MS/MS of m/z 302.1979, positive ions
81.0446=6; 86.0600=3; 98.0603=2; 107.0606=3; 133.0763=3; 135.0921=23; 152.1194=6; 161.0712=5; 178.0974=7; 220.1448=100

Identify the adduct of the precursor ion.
[M+H]+
Which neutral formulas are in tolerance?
C16H23N5O (+1.2 ppm), C13H24FN5O2 (-2.6 ppm), C16H31NS2 (+2.8 ppm); 10 CHNOPSFCl formulas within 10 ppm
So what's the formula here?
C16H23N5O
Candidate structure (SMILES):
Cc1nccn1CCCC(=O)N1CCCC(c2ccn[nH]2)C1
Instrument:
Bruker timsTOF Pro 2
Energy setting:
40 eV
Collision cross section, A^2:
160.9
